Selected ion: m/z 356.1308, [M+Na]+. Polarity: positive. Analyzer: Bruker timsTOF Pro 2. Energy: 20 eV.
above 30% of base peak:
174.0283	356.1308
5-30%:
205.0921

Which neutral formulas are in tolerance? C13H18F3N5O2 (+1.0 ppm), C12H23ClF3N3O2 (-4.5 ppm), C10H19N7O6 (+5.7 ppm), C13H27ClF2NO2P (-6.1 ppm), C19H16FN5 (+7.8 ppm); 47 CHNOPSFCl formulas within 10 ppm. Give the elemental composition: C13H18F3N5O2. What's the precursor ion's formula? C13H18F3N5NaO2+. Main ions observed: 205.0921 C7H13F3N2Na+, 174.0283 C6H5N3NaO2+. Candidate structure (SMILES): COc1nccc(NC(=O)N2CCN(C(C)C(F)(F)F)CC2)n1.
